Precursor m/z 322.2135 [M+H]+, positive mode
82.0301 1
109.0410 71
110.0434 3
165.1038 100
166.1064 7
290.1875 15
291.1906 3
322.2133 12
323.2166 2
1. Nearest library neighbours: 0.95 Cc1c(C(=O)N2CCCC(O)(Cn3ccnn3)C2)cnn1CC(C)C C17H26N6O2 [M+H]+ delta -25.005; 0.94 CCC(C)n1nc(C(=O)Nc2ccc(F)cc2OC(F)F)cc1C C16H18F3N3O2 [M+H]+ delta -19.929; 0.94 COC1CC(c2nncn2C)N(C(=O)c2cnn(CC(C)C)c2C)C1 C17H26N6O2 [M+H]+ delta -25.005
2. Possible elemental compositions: C16H32ClNO3 (-2.6 ppm), C17H27N3O3 (+3.1 ppm), C17H27F4N (-5.4 ppm), C10H24FN9O2 (+7.9 ppm), C22H27NO (-9.5 ppm); 15 CHNOPSFCl formulas within 10 ppm
3. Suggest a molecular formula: C17H27N3O3
4. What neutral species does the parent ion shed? CH4O (methanol) to 290.1875
5. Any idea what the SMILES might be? COC(=O)C1CCCCC1NC(=O)c1cnn(CC(C)C)c1C
6. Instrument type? Bruker timsTOF Pro 2
7. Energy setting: stepped 20/40/60 eV
8. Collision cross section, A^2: 181.5
